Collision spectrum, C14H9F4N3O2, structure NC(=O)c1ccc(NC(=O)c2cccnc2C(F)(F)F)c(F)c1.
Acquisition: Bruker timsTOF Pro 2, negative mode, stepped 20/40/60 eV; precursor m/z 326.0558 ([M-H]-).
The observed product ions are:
* 136.0203 [2] = C7H3FNO-
* 146.0222 [90] = C6H3F3N-
* 161.0354 [2] = C8H5N2O2-
* 179.0260 [51] = C8H4FN2O2-
* 306.0493 [48] = C14H7F3N3O2-
* 326.0555 [100] = C14H8F4N3O2-
CCS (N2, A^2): 167.7
